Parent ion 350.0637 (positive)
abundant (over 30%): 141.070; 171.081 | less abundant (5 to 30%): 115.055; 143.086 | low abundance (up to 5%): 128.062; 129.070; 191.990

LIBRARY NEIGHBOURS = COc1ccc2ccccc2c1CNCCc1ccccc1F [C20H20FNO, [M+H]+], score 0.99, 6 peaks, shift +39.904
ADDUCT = [M+H]+
NEUTRAL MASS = 349.0555
FORMULA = C15H15N3O3S2
PRECURSOR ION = C15H16N3O3S2+
FRAGMENTS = 171.081 C12H11O+; 143.086 C11H11+; 141.070 C11H9+; 128.062 C10H8+; 115.055 C9H7+
SMILES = COc1ccc2ccccc2c1CNc1ncc(S(N)(=O)=O)s1
INSTRUMENT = Bruker timsTOF Pro 2
COLLISION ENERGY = 40 eV
CCS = 180.2
